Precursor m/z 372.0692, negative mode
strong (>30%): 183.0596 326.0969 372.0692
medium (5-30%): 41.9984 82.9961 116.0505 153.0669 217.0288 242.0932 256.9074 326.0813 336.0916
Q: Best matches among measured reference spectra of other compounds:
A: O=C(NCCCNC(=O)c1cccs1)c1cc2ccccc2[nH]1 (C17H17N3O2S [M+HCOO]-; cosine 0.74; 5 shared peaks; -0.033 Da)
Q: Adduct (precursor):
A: [M+Cl]-
Q: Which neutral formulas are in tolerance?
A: C12H19NO10 (-3.3 ppm), C8H21ClFN5O4S (+3.3 ppm), C15H22Cl2FNO2 (-4.0 ppm), C16H19NO5S (+4.2 ppm); 35 CHNOPSFCl formulas within 5 ppm
Q: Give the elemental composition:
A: C16H19NO5S
Q: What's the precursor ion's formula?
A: C16H19ClNO5S-
Q: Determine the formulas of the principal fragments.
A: 336.0916 C16H18NO5S-, 82.9961 C4H3S-, 41.9984 CNO-
Q: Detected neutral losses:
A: ClH (hydrogen chloride) to 336.0916
Q: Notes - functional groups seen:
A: ester, amide, alcohol, furan, thiophene
Q: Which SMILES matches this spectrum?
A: CC(=O)OC(C)(C)C(=O)NCC(O)(c1ccco1)c1cccs1
Q: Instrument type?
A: Orbitrap ID-X, MSn scans merged into one pseudo-MS2
Q: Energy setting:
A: NCE 15/20/40/60 merged
